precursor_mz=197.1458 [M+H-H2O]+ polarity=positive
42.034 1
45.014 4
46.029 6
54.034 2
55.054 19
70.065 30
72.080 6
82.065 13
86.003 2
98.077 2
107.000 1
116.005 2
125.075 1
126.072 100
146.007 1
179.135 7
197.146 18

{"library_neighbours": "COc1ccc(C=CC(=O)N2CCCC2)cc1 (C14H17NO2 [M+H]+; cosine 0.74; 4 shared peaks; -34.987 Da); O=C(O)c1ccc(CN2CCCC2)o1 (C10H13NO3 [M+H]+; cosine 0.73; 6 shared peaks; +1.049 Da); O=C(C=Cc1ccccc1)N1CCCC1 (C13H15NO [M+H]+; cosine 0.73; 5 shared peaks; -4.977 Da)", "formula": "C9H19BN2O3", "fragments": "179.135 C9H16BN2O+, 126.072 C5H9BNO2+, 82.065 C5H8N+, 72.080 C4H10N+, 70.065 C4H8N+, 55.054 C4H7+, 45.014 BH2O2+", "class": "Amino acids, peptides, and analogues", "smiles": "OB(O)C1CCCN1C(=O)C(N)C(C)C", "name": "Talabostat", "instrument": "Orbitrap ID-X", "collision_energy": "merged NCE 20/30/60"}
